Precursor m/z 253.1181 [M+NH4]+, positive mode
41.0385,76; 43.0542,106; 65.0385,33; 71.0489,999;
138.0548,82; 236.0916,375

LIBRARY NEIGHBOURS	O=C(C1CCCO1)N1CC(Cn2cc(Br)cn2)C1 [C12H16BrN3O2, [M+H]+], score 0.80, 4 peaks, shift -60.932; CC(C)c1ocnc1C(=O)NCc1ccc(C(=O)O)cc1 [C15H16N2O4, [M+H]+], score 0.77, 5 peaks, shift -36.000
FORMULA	C12H13NO4
PRECURSOR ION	C12H17N2O4+
NEUTRAL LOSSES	H3N (ammonia from the adduct) to 236.0916
SMILES	N(C(=O)C1CCCO1)c1cccc(C(=O)O)c1
INSTRUMENT	Orbitrap ID-X, MSn scans merged into one pseudo-MS2
COLLISION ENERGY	merged NCE 15/20/40/60
